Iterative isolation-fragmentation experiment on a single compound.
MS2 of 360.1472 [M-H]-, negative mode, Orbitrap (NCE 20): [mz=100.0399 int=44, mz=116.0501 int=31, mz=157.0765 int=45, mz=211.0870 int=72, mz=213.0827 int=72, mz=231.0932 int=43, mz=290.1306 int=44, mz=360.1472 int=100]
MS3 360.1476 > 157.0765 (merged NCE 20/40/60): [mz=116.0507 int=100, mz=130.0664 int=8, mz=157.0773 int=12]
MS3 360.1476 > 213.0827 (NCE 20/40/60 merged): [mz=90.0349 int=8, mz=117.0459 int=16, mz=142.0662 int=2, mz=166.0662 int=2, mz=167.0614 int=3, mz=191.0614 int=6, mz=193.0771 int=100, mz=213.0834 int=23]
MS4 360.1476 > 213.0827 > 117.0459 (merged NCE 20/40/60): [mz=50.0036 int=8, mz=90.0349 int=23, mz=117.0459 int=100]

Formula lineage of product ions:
C17H19FN5O3- -(C7H10FN3O3)-> C10H9N2-
formula	C17H20FN5O3
smiles	CC(=O)N1CC(O)CC1C(=O)Nc1nnn(Cc2ccccc2F)c1C
